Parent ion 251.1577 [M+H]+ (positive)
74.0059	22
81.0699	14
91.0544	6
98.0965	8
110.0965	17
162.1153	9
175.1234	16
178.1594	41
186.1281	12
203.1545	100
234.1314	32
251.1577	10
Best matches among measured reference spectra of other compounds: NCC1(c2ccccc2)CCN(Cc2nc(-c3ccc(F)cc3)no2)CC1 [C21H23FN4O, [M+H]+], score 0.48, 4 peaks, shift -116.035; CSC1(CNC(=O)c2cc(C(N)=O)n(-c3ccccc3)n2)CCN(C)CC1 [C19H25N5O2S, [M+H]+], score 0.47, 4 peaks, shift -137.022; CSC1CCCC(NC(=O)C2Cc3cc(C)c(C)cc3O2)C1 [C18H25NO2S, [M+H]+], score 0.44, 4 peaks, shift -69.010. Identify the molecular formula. C14H22N2S. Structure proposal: C1CCCCC12N=C(SC)NC1=C2CCCC1. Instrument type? Orbitrap ID-X. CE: 45% (normalized).
